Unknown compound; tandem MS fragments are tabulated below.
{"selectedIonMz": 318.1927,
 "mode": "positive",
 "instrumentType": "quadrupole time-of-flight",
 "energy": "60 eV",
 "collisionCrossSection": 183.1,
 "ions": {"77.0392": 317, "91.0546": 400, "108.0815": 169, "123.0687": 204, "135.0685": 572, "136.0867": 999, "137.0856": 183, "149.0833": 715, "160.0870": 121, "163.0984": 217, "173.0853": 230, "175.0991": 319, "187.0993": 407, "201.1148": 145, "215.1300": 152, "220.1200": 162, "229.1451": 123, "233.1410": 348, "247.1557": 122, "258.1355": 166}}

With [M+H]+ as the ion type, we get M = 318.1927 - 1.0073 = 317.1854.
15 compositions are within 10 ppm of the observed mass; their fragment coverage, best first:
C16H23N5O2 +0.8 ppm, 100%
C14H28N3O3P -4.4 ppm, 98%
C14H22F3N5 +8.5 ppm, 69%
C15H28ClN3O2 -5.0 ppm, 66%
Tied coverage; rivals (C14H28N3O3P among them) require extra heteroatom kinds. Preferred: C16H23N5O2, +0.8 ppm, RDBE 8.
My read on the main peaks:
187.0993 C10H11N4+, loss of C6H13NO2
149.0833 C7H9N4+, loss of C9H15NO2
136.0867 C7H10N3+, loss of C9H14N2O2
135.0685 C6H7N4+, loss of C10H17NO2
91.0546 C7H7+, loss of C9H17N5O2
Identified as CN1CCN(c2cc(N3CCC(O)(C4CC4)C3)ncn2)CC1=O (molecular formula C16H23N5O2).
